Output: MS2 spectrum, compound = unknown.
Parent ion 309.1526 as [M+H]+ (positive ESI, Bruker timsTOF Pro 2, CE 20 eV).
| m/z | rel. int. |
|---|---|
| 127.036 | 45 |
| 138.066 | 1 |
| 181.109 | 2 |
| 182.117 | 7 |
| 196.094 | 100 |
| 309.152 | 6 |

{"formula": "C15H18F2N4O", "smiles": "CN(C)c1noc(CN(Cc2ccc(F)cc2F)C2CC2)n1", "name": "5-({cyclopropyl[(2,4-difluorophenyl)methyl]amino}methyl)-N,N-dimethyl-1,2,4-oxadiazol-3-amine"}
